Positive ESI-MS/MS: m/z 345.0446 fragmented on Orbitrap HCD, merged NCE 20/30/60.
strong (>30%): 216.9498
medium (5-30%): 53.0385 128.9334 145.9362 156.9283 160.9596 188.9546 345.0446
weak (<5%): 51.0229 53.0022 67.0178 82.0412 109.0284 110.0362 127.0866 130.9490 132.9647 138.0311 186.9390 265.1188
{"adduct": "[M+H]+", "precursor_ion": "C13H18BrN2O4+", "formula": "C13H17BrN2O4", "rdbe": "6", "groups": "ester, amide, methoxy, tertiary amine, piperazine, furan, aryl bromide", "smiles": "COC(=O)c1cc(Br)oc1CN1CCN(C(C)=O)CC1"}
